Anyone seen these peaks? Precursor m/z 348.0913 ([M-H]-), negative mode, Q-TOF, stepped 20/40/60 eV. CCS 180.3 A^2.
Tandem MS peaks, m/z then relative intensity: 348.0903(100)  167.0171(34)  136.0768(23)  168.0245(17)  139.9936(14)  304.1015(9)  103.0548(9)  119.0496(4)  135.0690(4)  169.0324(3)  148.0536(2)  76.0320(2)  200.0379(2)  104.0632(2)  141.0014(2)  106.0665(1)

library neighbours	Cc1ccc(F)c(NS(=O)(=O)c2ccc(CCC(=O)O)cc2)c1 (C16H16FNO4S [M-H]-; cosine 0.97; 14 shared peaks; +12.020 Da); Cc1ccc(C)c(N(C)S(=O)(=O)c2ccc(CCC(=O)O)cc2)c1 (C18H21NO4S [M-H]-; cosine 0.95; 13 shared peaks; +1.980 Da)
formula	C17H19NO5S
precursor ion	C17H18NO5S-
fragments	304.1015 C16H18NO3S-; 168.0245 C8H8O2S-; 167.0171 C8H7O2S-; 139.9936 C6H4O2S-; 136.0768 C8H10NO-
groups	carboxylic acid; methoxy; aniline nitrogen; sulfonamide; benzene ring
smiles	c1c(COC)cccc1NS(=O)(=O)c1ccc(CCC(=O)O)cc1
name	3-(4-{[3-(methoxymethyl)phenyl]sulfamoyl}phenyl)propanoic acid
